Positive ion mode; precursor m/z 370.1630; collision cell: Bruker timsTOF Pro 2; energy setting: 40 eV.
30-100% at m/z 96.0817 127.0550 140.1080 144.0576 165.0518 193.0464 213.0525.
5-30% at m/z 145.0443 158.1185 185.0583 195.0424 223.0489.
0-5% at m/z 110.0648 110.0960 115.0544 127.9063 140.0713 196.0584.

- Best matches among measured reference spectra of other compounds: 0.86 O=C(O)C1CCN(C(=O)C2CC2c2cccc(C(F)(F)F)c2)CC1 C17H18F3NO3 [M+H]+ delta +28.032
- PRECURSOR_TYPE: [M+H]+
- MONOISOTOPIC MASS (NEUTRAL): 369.1552
- State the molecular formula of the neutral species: C19H22F3NO3
- Fragmentation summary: 213.0525 C11H8F3O+, 195.0424 C11H6F3+, 193.0464 C11H7F2O+, 185.0583 C10H8F3+, 158.1185 C8H16NO2+, 145.0443 C10H6F+, 140.1080 C8H14NO+, 96.0817 C6H10N+
- Record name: 3-(1-{2-[4-(trifluoromethyl)phenyl]cyclopropanecarbonyl}piperidin-3-yl)propanoic acid
- Propose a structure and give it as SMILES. O=C(O)CCC1CCCN(C(=O)C2CC2c2ccc(C(F)(F)F)cc2)C1
